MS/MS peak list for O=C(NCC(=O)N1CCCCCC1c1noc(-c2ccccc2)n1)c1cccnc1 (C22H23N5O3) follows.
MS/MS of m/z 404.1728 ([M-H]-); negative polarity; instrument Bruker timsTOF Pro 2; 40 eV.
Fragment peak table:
Dominant (above 30% of base peak): [145.0406 [C8H5N2O-] 194.0926 [C9H12N3O2-]]
Intermediate (5-30%): [120.0456 [C7H6NO-] 135.0542 161.0351 [C8H5N2O2-] 273.1363 [C14H17N4O2-]]
Minor (below 5%): [78.0339 [C5H4N-] 242.1318 [C14H16N3O-]]
